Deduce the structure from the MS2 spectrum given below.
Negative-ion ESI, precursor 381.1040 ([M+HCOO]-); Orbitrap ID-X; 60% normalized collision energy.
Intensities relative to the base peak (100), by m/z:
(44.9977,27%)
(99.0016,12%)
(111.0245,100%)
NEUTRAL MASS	336.1056
PRECURSOR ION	C16H18FN4O4S-
FRAGMENTS	99.0016 C3H3N2S-
FORMULA	C15H17FN4O2S
RDBE	9
GROUPS	amide, benzene ring, aryl fluoride
SMILES	Cc1nnc(N2CC(NC(=O)C(C)Oc3ccccc3F)C2)s1
